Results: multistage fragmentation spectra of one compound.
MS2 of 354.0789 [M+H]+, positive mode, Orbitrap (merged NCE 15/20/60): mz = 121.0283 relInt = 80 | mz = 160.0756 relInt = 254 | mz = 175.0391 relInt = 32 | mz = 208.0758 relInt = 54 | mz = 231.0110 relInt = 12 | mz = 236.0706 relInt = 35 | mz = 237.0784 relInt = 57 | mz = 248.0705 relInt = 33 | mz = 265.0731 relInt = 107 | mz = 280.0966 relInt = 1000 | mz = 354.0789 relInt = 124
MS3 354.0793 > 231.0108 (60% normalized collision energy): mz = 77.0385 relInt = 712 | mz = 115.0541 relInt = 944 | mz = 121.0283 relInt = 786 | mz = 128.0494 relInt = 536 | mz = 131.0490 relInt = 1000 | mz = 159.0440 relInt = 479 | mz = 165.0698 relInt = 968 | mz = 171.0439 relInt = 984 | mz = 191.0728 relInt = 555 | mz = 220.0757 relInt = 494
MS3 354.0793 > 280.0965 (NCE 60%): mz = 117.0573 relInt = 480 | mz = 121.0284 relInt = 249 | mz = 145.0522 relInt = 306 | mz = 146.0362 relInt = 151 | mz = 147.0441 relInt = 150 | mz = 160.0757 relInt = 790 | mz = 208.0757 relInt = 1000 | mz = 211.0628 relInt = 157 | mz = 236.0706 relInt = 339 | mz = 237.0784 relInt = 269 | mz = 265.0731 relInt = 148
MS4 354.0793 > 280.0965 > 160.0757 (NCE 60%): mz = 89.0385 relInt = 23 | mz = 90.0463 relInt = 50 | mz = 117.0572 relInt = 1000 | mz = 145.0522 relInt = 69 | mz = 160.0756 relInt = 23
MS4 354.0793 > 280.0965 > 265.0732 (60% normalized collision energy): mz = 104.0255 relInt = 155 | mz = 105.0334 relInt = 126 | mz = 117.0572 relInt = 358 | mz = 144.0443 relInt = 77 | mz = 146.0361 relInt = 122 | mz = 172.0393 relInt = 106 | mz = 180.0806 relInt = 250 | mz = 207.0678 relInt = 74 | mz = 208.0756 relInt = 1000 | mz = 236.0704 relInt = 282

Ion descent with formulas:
C19H16NO4S+ -(C7H9NO)-> C12H7O3S+
C19H16NO4S+ -(C2H2OS)-> C17H14NO3+ -(C7H4O2)-> C10H10NO+
C19H16NO4S+ -(C2H2OS)-> C17H14NO3+ -(CH3)-> C16H11NO3+
Question: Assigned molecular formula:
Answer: C19H15NO4S
Question: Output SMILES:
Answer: c1ccc2c(c1)C(=O)C1=CN(c3ccc(OC)cc3)C(=O)CSC1O2
